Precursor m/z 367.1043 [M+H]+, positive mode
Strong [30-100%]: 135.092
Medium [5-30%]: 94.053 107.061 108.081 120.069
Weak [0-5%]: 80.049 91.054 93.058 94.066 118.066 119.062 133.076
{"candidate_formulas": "C15H23FO5S2 (-0.2 ppm), C16H16F2N4O2S (+2.2 ppm), C21H13F3N2O (-2.7 ppm); 137 CHNOPSFCl formulas within 10 ppm", "formula": "C16H16F2N4O2S", "fragments": "135.092 C8H11N2+; 120.069 C7H8N2+; 118.066 C8H8N+; 107.061 C6H7N2+; 94.053 C5H6N2+", "smiles": "CN(Cc1cn2c(n1)CCCC2)S(=O)(=O)c1c(F)cc(C#N)cc1F", "instrument": "Bruker timsTOF Pro 2", "collision_energy": "60 eV", "ccs": "185.1"}
